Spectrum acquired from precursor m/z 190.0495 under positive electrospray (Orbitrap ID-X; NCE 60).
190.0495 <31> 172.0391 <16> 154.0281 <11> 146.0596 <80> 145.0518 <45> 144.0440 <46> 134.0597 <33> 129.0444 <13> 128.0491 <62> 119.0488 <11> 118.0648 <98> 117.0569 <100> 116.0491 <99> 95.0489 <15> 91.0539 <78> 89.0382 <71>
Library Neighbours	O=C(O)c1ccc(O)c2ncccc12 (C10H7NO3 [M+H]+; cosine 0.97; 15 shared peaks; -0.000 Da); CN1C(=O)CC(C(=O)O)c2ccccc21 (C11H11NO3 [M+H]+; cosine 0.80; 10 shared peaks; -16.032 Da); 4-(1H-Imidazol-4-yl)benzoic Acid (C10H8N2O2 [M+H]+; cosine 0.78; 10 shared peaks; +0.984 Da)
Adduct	[M+H]+
Candidate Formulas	C8H9F2NS (-0.8 ppm), C10H7NO3 (-2.0 ppm), C5H7F4NO2 (+4.9 ppm); 4 CHNOPSFCl formulas within 5 ppm
Formula	C10H7NO3
Smiles	O=C(O)c1cccc(-c2cnco2)c1
Name	3-(1,3-oxazol-5-yl)benzoic Acid
